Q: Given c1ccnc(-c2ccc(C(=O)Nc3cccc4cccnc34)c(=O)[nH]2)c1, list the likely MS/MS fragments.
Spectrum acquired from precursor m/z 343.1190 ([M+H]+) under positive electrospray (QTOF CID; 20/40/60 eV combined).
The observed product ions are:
strong (>30%): 199.0515 [C11H7N2O2+] 116.0501
medium (5-30%): 343.1199 [C20H15N4O2+] 171.0560 [C10H7N2O+] 325.1091 [C20H13N4O+] 143.0609 [C9H7N2+] 145.0768 [C9H9N2+]
weak (<5%): 142.0532 [C9H6N2+]
Ion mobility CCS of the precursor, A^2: 177.3
